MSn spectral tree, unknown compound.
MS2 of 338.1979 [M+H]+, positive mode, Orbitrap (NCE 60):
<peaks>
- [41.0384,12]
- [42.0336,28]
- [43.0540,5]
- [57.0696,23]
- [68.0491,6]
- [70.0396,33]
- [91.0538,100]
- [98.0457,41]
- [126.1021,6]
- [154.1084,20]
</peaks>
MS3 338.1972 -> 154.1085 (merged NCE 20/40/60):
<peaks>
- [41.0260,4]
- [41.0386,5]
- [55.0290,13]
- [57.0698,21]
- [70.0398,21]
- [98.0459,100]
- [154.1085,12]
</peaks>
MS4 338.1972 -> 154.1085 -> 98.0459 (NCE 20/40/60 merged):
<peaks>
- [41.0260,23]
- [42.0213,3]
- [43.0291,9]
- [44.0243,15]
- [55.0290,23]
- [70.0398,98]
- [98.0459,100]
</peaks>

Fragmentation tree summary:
C19H24N5O+ -(C13H12O)-> C6H12N5+ -(C4H8)-> C2H4N5+
From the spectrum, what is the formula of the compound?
C19H23N5O
Predicted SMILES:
CCCCn1nnc(NCc2ccc(OCc3ccccc3)cc2)n1
